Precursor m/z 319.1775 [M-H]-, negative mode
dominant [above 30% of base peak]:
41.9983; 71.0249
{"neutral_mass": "320.1848", "candidate_formulas": "C16H24N4O3 (-0.2 ppm), C14H26F2N4S (+0.5 ppm), C9H24N10OS (-2.3 ppm), C9H21FN10O2 (+4.6 ppm); 10 CHNOPSFCl formulas within 5 ppm", "formula": "C16H24N4O3", "diagnostic_ions": "41.9983 = cyanate", "smiles": "CC(NC(=O)C1CCCCC1)C(=O)NCc1nc(C2CC2)no1", "instrument": "Orbitrap ID-X", "collision_energy": "NCE 45%"}
